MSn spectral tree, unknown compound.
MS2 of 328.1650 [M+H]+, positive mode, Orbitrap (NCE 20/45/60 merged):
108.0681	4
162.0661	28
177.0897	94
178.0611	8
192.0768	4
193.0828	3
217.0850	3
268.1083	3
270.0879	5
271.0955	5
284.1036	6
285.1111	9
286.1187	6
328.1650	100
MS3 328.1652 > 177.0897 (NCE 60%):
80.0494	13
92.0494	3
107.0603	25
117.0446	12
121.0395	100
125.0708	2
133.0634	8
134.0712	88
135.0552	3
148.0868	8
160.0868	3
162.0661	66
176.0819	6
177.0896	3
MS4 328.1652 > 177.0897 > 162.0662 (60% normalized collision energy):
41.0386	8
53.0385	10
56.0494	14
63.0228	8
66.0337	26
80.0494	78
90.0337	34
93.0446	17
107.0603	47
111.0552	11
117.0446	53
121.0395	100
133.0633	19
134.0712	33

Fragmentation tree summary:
C18H22N3O3+ -(C9H11O2)-> C9H11N3O+ -(CH3)-> C8H8N3O+
formula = C18H21N3O3
smiles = CCCOc1cccc(Oc2cc3c(cc2N)n(C)c(=O)n3C)c1
